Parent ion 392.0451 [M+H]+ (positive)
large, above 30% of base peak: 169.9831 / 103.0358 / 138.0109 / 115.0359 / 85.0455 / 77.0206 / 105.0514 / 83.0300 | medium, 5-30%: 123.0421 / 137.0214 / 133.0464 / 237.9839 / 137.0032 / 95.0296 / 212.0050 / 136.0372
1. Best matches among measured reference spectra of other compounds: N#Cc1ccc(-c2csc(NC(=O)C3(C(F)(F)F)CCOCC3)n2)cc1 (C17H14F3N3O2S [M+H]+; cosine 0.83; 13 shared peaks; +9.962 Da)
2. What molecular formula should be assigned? C15H13ClF3N3O2S
3. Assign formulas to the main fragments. 237.9839 C9H5ClN3OS+, 137.0214 C5H4F3O+, 133.0464 C6H7F2O+, 123.0421 C5H6F3+, 115.0359 C6H5F2+, 105.0514 C5H7F2+, 103.0358 C5H5F2+, 77.0206 C3H3F2+
4. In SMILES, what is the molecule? O=C(Nc1nc(-c2ccccc2Cl)ns1)C1(C(F)(F)F)CCOCC1
5. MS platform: Bruker timsTOF Pro 2
6. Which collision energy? 60 eV
7. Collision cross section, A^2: 182.2
